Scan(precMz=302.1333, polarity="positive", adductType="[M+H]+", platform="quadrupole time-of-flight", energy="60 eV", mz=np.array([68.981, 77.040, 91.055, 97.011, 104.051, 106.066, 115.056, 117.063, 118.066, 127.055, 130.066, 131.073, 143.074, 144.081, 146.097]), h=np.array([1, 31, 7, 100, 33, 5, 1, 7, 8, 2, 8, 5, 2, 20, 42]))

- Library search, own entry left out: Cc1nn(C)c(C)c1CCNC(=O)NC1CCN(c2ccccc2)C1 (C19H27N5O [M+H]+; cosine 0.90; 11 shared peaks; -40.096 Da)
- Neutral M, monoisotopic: 301.1249
- Candidate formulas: C8H21ClFN7S (+2.8 ppm), C16H19N3OS (+3.8 ppm), C8H23N5O3S2 (+6.0 ppm); 31 CHNOPSFCl formulas within 10 ppm
- Proposed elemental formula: C16H19N3OS
- If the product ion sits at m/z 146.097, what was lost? C6H8N2OS
- Anyone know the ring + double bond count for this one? 9
- Contained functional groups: aniline nitrogen; urea; benzene ring; pyrrolidine; thiophene
- Resolved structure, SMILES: O=C(NCc1cccs1)NC1CCN(c2ccccc2)C1
